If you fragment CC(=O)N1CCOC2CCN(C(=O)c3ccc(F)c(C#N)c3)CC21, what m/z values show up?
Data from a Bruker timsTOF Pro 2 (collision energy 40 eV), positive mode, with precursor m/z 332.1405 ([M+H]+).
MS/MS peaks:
mass = 290.131 261.105 229.077 217.078 191.062 167.119 148.021 126.092 120.025 112.076 108.082 82.066
I(rel) = 12 3 7 2 4 7 100 15 6 4 2 3
annotation = [C15H17FN3O2+] [C14H14FN2O2+] [C13H10FN2O+] [C12H10FN2O+] [C10H8FN2O+] - [C8H3FNO+] [C7H12NO+] [C7H3FN+] [C6H10NO+] - [C5H8N+]
